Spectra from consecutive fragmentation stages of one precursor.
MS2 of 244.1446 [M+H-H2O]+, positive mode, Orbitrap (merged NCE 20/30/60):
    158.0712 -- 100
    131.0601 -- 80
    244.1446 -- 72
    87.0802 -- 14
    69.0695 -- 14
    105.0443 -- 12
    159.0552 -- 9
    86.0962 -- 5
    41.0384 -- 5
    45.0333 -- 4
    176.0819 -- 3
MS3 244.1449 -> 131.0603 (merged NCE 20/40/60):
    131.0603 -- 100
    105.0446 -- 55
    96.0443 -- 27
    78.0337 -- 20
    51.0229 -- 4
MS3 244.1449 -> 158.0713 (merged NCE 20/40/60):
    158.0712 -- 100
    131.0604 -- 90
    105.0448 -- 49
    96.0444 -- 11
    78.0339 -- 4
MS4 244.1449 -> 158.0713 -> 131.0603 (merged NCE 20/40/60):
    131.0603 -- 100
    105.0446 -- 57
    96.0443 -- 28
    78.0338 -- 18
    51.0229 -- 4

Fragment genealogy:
C14H18N3O+ -(C6H11NO)-> C8H7N2+
C14H18N3O+ -(C5H10O)-> C9H8N3+ -(CHN)-> C8H7N2+
Anyone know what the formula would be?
C14H19N3O2
Assigned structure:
CC(O)C(C)(C)NC(=O)Cc1cn2ccccc2n1
